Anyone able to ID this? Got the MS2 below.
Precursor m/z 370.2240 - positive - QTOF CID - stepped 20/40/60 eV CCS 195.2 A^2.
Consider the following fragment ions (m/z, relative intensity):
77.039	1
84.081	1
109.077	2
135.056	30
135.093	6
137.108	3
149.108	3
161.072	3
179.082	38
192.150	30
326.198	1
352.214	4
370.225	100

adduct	[M+H]+
formula	C20H27N5O2
smiles	Cc1cc(N)ncc1C1CCN(C(=O)c2n[nH]c3c2CC(C)OC3C)CC1
